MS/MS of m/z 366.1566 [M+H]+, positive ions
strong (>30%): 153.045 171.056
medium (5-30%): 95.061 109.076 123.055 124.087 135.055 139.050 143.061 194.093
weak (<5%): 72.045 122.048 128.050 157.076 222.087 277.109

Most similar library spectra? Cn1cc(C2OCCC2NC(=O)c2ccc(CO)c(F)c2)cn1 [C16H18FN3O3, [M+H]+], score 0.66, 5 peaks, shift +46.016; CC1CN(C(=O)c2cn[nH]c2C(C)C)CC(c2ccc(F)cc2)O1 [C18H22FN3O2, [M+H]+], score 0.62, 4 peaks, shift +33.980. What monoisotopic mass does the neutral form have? 365.1488. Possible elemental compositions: C13H25Cl2N7O (-1.2 ppm), C19H19N5O3 (+1.5 ppm), C16H26ClF2N3S (-3.0 ppm), C18H24ClN3O3 (-3.5 ppm), C15H27NO7S (-4.1 ppm); 72 CHNOPSFCl formulas within 10 ppm. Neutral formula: C19H19N5O3. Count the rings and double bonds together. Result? 13. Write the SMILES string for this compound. CN1C(=O)COC(C(=O)N2CCc3c(C#N)cccc32)C1c1cnn(C)c1. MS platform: Bruker timsTOF Pro 2. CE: 40 eV. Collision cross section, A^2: 196.8.
